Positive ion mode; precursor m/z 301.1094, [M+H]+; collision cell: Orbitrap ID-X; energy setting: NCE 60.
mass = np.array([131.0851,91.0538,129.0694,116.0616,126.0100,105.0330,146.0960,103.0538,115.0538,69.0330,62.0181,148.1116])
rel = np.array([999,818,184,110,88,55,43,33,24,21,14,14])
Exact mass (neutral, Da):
300.1029
Assign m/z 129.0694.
C10H9+
Telltale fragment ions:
91.0538 = benzyl/tropylium
Molecular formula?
C17H17ClN2O
What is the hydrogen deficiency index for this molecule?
10
Suggested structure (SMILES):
O=C(Nc1ccc(Cl)cc1)N1CCC(c2ccccc2)C1
